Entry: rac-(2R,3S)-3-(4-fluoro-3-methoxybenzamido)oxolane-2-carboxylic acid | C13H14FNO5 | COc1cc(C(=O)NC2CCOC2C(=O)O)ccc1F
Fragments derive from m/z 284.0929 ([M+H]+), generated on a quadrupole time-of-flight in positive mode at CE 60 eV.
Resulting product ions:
75.023 269 C6H3+
77.039 459 C6H5+
82.022 80 C5H3F+
95.030 999 C6H4F+
97.045 121 C6H6F+
110.017 611 C6H3FO+
125.040 443 C7H6FO+
153.036 117 C8H6FO2+
CCS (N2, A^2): 160.3
